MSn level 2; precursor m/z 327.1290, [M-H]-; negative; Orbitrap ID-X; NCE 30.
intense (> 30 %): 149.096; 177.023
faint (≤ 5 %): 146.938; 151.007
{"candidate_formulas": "C17H20N4OS (+1.5 ppm), C22H17FN2 (-4.0 ppm), C13H28O5S2 (-4.7 ppm); 22 CHNOPSFCl formulas within 5 ppm", "formula": "C17H20N4OS", "smiles": "Cc1ccc(C(C)C)c(OCCSc2ncnc3nc[nH]c23)c1"}
